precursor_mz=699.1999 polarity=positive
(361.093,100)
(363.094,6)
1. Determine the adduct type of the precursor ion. [2M+Na]+
2. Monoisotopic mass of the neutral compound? 338.1049
3. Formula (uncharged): C14H18N4O4S
4. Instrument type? Bruker timsTOF Pro 2
5. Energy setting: 20 eV
6. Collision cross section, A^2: 248.9
